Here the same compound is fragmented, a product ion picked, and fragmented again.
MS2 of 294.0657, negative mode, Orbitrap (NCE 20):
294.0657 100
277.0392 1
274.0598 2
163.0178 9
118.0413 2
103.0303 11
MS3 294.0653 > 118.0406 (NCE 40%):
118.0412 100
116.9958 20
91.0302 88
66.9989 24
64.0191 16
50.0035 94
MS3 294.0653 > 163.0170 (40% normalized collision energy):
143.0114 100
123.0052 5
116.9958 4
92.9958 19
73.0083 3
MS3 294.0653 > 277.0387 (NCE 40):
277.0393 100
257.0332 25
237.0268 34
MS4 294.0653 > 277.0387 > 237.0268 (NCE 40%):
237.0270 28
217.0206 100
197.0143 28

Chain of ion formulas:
C14H8F4N3- -(C8H4F4)-> C6H4N3-
C14H8F4N3- -(C7H5N3)-> C7H3F4-
C14H8F4N3- -(H3N)-> C14H5F4N2- -(F2H2)-> C14H3F2N2-
1. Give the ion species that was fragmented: [M-H]-
2. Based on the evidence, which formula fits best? C14H9F4N3
3. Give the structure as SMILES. N#Cc1ccc(NCc2cc(F)cc(C(F)(F)F)c2)cn1
